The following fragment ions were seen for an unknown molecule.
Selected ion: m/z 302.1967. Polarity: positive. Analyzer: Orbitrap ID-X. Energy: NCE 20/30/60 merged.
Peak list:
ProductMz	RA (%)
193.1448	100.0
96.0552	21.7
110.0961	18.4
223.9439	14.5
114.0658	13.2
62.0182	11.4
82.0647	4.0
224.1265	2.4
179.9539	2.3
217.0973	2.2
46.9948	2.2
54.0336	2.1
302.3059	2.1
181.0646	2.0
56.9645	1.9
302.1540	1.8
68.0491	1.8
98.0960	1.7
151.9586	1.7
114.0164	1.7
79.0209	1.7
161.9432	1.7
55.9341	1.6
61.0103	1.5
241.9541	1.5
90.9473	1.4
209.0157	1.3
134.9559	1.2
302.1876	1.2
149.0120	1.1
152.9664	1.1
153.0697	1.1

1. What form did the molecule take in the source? [M+H]+
2. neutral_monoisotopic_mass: 301.1903
3. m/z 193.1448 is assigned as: C10H17N4+
4. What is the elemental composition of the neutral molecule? C16H23N5O
5. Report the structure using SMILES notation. Cc1cc(OCC2CCN(Cc3ncnn3C)CC2)ccn1
